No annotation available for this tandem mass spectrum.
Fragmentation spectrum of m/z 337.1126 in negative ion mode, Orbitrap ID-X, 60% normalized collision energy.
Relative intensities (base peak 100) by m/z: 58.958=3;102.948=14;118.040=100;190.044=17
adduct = [M-H]-
formula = C18H18N4OS
smiles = CCc1ccccc1NC(=O)Cc1csc(Nc2ccccn2)n1
